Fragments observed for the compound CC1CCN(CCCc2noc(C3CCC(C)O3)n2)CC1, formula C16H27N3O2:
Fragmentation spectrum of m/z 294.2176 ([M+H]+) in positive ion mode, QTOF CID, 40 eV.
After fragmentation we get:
| ProductMz | rel_int | Annotation |
| :--- | :--- | :--- |
| 67.0544 | 146 | C5H7+ |
| 70.0652 | 139 | C4H8N+ |
| 83.0604 | 265 | C4H7N2+ |
| 85.0649 | 609 | C5H9O+ |
| 85.0761 | 256 | C4H9N2+ |
| 96.0807 | 70 | C6H10N+ |
| 97.0765 | 171 | C5H9N2+ |
| 100.1123 | 270 | C6H14N+ |
| 110.0964 | 50 | C7H12N+ |
| 112.1124 | 1000 | C7H14N+ |
| 123.0920 | 129 | C7H11N2+ |
| 138.1282 | 349 | C9H16N+ |
| 165.1394 | 306 |  |
| 167.1546 | 282 |  |
| 182.1652 | 69 | C10H20N3+ |
